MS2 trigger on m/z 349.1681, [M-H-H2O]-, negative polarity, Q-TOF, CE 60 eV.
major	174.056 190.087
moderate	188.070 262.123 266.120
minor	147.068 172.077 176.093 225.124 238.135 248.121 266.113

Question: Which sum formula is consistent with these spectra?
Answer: C19H29ClN2O3
Question: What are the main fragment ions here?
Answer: 190.087 C11H12NO2-, 188.070 C11H10NO2-, 174.056 C10H8NO2-
Question: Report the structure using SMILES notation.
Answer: CCOc1ccc(Cl)cc1CCNC(=O)N1CCCC(C)(OC)CC1
